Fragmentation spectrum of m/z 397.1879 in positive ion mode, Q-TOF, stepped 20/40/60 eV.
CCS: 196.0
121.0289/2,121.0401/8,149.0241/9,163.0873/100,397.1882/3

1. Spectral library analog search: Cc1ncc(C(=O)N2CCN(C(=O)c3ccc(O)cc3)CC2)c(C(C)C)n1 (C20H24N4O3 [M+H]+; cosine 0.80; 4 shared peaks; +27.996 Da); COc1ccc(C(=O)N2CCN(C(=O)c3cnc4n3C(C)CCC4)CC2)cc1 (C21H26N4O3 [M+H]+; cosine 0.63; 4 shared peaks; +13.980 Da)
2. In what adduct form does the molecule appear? [M+H]+
3. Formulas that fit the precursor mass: C24H23F3N2 (-1.8 ppm), C21H24N4O4 (+2.2 ppm), C15H26F2N4O6 (-3.6 ppm), C14H29FN6O2S2 (+7.3 ppm), C19H31F3OS2 (+9.5 ppm); 100 CHNOPSFCl formulas within 10 ppm
4. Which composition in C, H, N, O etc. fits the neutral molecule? C21H24N4O4
5. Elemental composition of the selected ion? C21H25N4O4+
6. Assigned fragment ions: 163.0873 C9H11N2O+; 149.0241 C8H5O3+; 121.0401 C6H5N2O+
7. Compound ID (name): 1-(1,3-dioxaindane-5-carbonyl)-4-{5-methyl-4H,5H,6H,7H-pyrazolo[1,5-a]pyridine-3-carbonyl}piperazine
8. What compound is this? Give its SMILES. N1(C(=O)c2cnn3c2CC(C)CC3)CCN(C(=O)c2ccc3c(c2)OCO3)CC1
